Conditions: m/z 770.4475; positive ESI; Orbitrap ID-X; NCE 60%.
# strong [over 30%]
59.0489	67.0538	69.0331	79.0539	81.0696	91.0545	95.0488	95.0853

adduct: [M+H]+
formula: C43H63NO11
smiles: C1C(OC2C(C)=CCC3CC(CC4(CCC(C)C(C5CCCCC5)O4)O3)OC(=O)C3C=C(C)C(=NO)C4OCC(=CC=CC2C)C34O)OC(C)C(O)C1OC
name: selamectin
